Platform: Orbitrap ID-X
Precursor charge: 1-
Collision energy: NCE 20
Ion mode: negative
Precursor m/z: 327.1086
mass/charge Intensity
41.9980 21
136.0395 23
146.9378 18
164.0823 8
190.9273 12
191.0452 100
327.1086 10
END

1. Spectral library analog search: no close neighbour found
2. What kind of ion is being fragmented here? [M-H]-
3. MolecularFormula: C16H16N4O4
4. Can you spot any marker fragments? 41.9980 = cyanate
5. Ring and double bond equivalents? 11
6. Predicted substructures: urea; benzene ring
7. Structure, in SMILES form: O=C(Nc1ccc2c(c1)OCO2)N1CC(c2nc(C3CC3)no2)C1
